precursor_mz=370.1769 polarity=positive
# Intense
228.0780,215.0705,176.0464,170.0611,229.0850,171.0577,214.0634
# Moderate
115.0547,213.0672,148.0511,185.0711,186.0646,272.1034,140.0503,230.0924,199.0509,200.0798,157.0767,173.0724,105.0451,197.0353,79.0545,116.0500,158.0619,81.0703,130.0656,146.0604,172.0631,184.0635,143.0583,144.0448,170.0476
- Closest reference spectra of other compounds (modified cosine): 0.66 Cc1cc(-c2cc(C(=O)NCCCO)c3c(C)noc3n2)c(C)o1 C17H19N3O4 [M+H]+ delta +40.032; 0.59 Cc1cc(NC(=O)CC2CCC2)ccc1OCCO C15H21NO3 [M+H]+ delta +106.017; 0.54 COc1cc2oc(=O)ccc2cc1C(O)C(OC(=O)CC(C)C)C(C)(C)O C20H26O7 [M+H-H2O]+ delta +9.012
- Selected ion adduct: [M+H]+
- Formulas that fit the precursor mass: C12H25ClFN7O3 (+1.3 ppm), C20H23N3O4 (+2.1 ppm), C17H27ClF3NO2 (+3.7 ppm), C15H29FNO6P (-5.5 ppm); 66 CHNOPSFCl formulas within 10 ppm
- Top-ranked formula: C20H23N3O4
- Assign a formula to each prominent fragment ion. 228.0780 C12H10N3O2+; 213.0672 C12H9N2O2+; 185.0711 C11H9N2O+; 176.0464 C8H6N3O2+; 148.0511 C7H6N3O+
- Key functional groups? amide; alcohol; pyridine; furan
- Best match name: 6-(2,5-dimethylfuran-3-yl)-N-[(1R,2R)-2-hydroxycyclohexyl]-3-methyl-[1,2]oxazolo[5,4-b]pyridine-4-carboxamide
- Structure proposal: Cc1cc(-c2cc(C(=O)NC3CCCCC3O)c3c(C)noc3n2)c(C)o1
- Instrument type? Bruker timsTOF Pro 2
- Collision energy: 60 eV
- CCS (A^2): 194.1
